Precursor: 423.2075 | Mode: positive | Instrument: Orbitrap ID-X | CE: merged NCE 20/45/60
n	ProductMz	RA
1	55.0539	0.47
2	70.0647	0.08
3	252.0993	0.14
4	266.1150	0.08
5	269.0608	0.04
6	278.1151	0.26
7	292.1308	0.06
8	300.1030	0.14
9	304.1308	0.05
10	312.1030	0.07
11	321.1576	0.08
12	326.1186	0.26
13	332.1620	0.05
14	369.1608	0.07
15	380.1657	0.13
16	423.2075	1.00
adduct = [M+H]+
candidate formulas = C21H26N8S (+0.3 ppm), C18H32F5O3P (-1.7 ppm), C13H30N10O2S2 (+1.8 ppm), C15H28ClF5N6 (+4.3 ppm); 58 CHNOPSFCl formulas within 5 ppm
formula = C21H26N8S
fragments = 380.1657 C19H22N7S+; 369.1608 C17H21N8S+; 326.1186 C15H16N7S+; 321.1576 C16H17N8+; 266.1150 C13H12N7+; 252.0993 C12H10N7+; 70.0647 C4H8N+; 55.0539 C4H7+
groups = secondary amine; aniline nitrogen; thioether; benzene ring; piperazine; pyrimidine
smiles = CSc1ccccc1Nc1nc(N2CCNCC2)nc2c(NCC3CC3)ncnc12
name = KHK-IN-1
